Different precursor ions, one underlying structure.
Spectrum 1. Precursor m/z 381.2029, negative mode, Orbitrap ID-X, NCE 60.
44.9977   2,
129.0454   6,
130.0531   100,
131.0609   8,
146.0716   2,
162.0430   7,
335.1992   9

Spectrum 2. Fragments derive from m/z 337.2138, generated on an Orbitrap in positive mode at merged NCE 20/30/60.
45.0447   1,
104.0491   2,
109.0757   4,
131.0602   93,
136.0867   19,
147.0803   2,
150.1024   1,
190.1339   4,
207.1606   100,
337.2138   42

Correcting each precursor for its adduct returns 336.2047 from 381.2029 as [M+HCOO]-; 336.2065 from 337.2138 as [M+H]+.
Proposed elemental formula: C19H24N6. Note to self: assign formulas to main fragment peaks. from the [M+H]+ precursor, 207.1606 C11H19N4+; 190.1339 C11H16N3+; 136.0867 C7H10N3+; 131.0602 C8H7N2+; 109.0757 C6H9N2+. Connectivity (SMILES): CCc1cc(N2CCC(NCc3ccc4nc[nH]c4c3)CC2)ncn1.
